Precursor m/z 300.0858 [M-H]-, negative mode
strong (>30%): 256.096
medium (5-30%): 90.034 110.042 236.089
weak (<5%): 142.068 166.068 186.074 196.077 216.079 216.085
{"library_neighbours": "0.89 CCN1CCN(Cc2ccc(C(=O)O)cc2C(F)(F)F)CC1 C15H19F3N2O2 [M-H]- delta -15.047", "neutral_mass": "301.0926", "formula": "C14H14F3NO3", "fragments": "256.096 C13H13F3NO-; 236.089 C13H12F2NO-; 110.042 C6H5FN-", "groups": "carboxylic acid; amide; benzene ring; aryl fluoride", "smiles": "O=C(O)c1cc(NC(=O)C2CCC(F)(F)CC2)ccc1F", "name": "5-(4,4-difluorocyclohexaneamido)-2-fluorobenzoic acid", "instrument": "Bruker timsTOF Pro 2", "collision_energy": "stepped 20/40/60 eV", "ccs": "173.8"}
